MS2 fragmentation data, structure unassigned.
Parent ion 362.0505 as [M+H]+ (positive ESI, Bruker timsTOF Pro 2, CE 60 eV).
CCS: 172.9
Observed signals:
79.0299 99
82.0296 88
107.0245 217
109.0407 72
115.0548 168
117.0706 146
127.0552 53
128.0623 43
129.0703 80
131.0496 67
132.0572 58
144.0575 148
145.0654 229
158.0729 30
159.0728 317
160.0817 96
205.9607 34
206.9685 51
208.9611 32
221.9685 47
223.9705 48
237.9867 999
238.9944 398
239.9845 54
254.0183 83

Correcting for [M+H]+, the parent compound comes out at 362.0505 - 1.0073 = 361.0432 Da.
Allowing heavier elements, C16H16BrN3O2 fits at +1.8 ppm (RDBE 10).
Can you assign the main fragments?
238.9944 C10H10BrNO+, loss of C6H7N2O
237.9867 C10H9BrNO+, loss of C6H8N2O
145.0654 C10H9O+, loss of C6H8BrN3O
115.0548 C9H7+, loss of C7H10BrN3O2
107.0245 C5H3N2O+, loss of C11H14BrNO
Matched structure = 5-[2-(5-bromo-2-methoxyphenyl)pyrrolidine-1-carbonyl]pyrimidine, C16H16BrN3O2, C1(c2cc(Br)ccc2OC)CCCN1C(=O)c1cncnc1
